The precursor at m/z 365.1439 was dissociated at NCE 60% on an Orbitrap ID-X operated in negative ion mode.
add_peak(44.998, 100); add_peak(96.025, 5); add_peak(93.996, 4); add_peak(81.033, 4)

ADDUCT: [M+HCOO]-
CANDIDATE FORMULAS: C13H19F3N4O2 (-1.0 ppm), C8H20ClF3N8 (+1.7 ppm), C16H18F2N4O (+2.6 ppm), C12H23F3O6 (+3.2 ppm), C18H24O3S (+3.4 ppm); 17 CHNOPSFCl formulas within 5 ppm
FORMULA: C13H19F3N4O2
SMILES: CC1(C)CC(NC(=O)Nc2ccn(CC(F)(F)F)n2)CCO1
